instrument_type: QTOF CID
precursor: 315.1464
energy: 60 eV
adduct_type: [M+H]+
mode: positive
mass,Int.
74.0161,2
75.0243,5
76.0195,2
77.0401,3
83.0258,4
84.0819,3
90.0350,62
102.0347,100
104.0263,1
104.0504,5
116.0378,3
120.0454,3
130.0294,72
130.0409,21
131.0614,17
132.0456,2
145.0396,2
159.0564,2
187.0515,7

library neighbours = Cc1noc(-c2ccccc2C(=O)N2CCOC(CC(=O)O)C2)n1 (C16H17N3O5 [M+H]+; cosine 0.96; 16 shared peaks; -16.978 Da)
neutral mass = 314.1379
candidate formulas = C9H18N10OS (+1.7 ppm), C16H18N4O3 (+3.9 ppm), C14H15FN8 (-4.0 ppm), C11H27ClN4S2 (+8.1 ppm), C13H24F2O4S (+8.9 ppm); 40 CHNOPSFCl formulas within 10 ppm
formula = C16H18N4O3
fragments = 187.0515 C10H7N2O2+; 131.0614 C8H7N2+; 130.0294 C8H4NO+; 102.0347 C7H4N+; 90.0350 C6H4N+
smiles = Cc1noc(-c2ccccc2C(=O)NC2CCCCNC2=O)n1
